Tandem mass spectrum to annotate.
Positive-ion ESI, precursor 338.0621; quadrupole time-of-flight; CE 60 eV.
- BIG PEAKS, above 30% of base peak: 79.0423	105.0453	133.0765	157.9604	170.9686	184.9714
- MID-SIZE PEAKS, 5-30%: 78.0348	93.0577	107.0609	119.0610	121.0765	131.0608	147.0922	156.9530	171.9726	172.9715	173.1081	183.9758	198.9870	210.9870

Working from [M+H]+: M = 338.0621 - 1.0073 = 337.0548 Da.
Elemental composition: C13H16BrN5O, +3.0 ppm, RDBE 8.
Fragment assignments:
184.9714 C6H6BrN2+, loss of C7H11N3O
157.9604 C5H5BrN+, loss of C8H12N4O
133.0765 C8H9N2+, loss of C5H8BrN3O
105.0453 C6H5N2+, loss of C7H12BrN3O
79.0423 C5H5N+, loss of C8H12BrN4O
Parts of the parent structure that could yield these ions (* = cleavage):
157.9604 *c1ccncc1Br
79.0423 *c1ccncc1*
The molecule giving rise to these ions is OC1(Cn2ccnn2)CCCN(c2ccncc2Br)C1 (C13H16BrN5O).
